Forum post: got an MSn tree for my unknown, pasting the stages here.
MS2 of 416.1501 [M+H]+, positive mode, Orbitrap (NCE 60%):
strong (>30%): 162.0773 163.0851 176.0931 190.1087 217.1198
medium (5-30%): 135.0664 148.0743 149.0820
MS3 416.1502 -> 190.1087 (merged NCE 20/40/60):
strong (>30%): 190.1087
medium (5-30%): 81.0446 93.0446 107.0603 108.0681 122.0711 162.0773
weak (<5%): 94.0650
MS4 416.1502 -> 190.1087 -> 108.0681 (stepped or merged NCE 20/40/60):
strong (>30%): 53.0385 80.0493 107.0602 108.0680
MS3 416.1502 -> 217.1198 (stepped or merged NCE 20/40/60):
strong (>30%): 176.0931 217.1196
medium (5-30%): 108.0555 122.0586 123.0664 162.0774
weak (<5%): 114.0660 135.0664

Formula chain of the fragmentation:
C18H22N7O3S+ -(C9H10N2O3S)-> C9H12N5+
C18H22N7O3S+ -(C8H9NO3S)-> C10H13N6+
- what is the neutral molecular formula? C18H21N7O3S
- Propose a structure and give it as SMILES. CC(=O)Nc1ccc(S(=O)(=O)N2CCN(c3cnn4c(C)nnc4c3)CC2)cc1
- State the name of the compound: N-{4-[(4-{3-METHYL-[1,2,4]TRIAZOLO[4,3-B]PYRIDAZIN-7-YL}PIPERAZIN-1-YL)SULFONYL]PHENYL}ACETAMIDE
